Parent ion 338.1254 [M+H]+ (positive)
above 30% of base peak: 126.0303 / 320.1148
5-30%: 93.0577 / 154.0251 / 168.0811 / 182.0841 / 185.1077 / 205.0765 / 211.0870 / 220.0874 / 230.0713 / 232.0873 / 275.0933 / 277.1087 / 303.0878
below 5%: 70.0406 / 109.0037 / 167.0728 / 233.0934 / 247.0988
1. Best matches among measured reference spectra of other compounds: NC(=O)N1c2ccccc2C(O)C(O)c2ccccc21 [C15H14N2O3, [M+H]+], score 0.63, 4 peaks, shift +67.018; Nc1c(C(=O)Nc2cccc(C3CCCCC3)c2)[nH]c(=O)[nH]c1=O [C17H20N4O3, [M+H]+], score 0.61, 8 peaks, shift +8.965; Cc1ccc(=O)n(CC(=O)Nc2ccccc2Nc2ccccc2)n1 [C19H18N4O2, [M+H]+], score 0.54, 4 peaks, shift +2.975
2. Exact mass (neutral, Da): 337.1175
3. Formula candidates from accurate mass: C14H24FNO3S2 (-0.1 ppm), C17H15N5O3 (+1.9 ppm), C8H21ClFN5O6 (+5.0 ppm), C16H19NO7 (+5.8 ppm), C12H21F2N5S2 (-7.5 ppm); 60 CHNOPSFCl formulas within 10 ppm
4. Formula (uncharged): C17H15N5O3
5. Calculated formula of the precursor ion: C17H16N5O3+
6. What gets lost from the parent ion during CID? H2O (water) to 320.1148
7. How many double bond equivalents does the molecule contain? 13
8. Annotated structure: Nc1c(C(=O)Nc2ccccc2Nc2ccccc2)[nH]c(=O)[nH]c1=O
9. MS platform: Bruker timsTOF Pro 2
10. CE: stepped 20/40/60 eV
11. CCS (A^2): 179.7
